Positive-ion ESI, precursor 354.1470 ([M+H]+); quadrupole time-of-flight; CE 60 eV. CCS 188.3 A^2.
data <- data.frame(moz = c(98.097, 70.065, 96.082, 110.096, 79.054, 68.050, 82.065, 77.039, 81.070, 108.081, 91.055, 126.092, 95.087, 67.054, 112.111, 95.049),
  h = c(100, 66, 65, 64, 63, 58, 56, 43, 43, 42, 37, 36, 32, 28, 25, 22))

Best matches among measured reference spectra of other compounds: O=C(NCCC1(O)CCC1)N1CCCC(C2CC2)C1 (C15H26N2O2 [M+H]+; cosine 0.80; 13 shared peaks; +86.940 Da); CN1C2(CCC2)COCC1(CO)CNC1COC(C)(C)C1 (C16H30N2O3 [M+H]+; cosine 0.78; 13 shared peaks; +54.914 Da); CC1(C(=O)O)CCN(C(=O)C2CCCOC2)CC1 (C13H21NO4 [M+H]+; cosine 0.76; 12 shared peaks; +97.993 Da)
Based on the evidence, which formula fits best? C18H24ClNO4
Compound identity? 3-chloro-4-{2-[3-(oxan-4-yl)pyrrolidin-1-yl]ethoxy}benzoic acid
SMILES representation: O=C(O)c1ccc(OCCN2CCC(C3CCOCC3)C2)c(Cl)c1
